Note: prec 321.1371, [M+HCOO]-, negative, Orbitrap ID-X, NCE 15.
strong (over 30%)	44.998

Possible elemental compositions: C6H19ClF2N8 (-0.1 ppm), C14H17FN4O (+0.9 ppm), C13H24O4S (-2.3 ppm), C14H25FS2 (+2.6 ppm), C11H18F2N4O2 (-3.2 ppm); 6 CHNOPSFCl formulas within 5 ppm
Composition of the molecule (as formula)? C14H17FN4O
Formula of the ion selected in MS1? C15H18FN4O3-
Report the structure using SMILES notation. CCNC(=O)NC(C)c1ccc(-n2cccn2)c(F)c1
